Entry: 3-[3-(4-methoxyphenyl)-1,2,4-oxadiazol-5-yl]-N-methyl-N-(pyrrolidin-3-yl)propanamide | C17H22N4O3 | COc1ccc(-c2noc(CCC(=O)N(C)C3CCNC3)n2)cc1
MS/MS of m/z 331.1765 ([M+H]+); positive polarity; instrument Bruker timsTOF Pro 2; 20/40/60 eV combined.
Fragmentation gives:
331.1767 , 288
231.0767 , 21
203.0823 , 31
183.1141 , 999
165.1034 , 26
155.1188 , 63
155.0824 , 348
152.0715 , 32
137.0720 , 89
124.0769 , 108
114.0558 , 42
109.0769 , 26
101.1085 , 21
95.0616 , 95
84.0823 , 74
70.0671 , 25
Ion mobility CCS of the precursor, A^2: 181.4
